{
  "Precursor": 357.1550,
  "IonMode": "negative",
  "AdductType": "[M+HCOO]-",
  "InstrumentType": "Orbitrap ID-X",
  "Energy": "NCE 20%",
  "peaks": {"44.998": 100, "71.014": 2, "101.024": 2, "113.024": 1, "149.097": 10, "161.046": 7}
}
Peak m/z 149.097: C10H13O-. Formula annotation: C16H24O6. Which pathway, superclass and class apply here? Terpenoids > Monoterpenoids. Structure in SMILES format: Cc1ccc(C(C)C)c(OC2OC(CO)C(O)C(O)C2O)c1. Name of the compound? Thymol beta-D-glucopyranoside.
